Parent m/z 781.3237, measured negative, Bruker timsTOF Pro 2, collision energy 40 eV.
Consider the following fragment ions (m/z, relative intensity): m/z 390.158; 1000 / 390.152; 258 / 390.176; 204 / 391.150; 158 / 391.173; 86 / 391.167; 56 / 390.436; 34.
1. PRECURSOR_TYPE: [2M-H]-
2. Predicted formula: C21H21N5O3
